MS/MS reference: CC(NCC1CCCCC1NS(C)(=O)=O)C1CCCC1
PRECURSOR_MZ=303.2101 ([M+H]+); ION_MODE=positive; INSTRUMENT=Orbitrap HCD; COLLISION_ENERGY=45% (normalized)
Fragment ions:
ProductMz abundance label
44.049 3 C2H6N+
55.054 100 C4H7+
67.054 4 C5H7+
69.070 13 C5H9+
95.085 82 C7H11+
97.101 40 C7H13+
108.011 11 C2H6NO2S+
112.112 51 C7H14N+
190.090 9 C8H16NO2S+
207.116 26 C8H19N2O2S+
